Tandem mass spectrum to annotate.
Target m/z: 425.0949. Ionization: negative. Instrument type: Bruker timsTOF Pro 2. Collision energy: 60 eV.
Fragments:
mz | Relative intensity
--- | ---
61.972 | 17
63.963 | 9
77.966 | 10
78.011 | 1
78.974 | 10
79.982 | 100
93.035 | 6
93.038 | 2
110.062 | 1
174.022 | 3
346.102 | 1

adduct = [M-H]-
formula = C19H23ClN2O5S
smiles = Cc1oc(C)c(S(N)(=O)=O)c1C(=O)NCC1(c2cccc(Cl)c2)CCOCC1
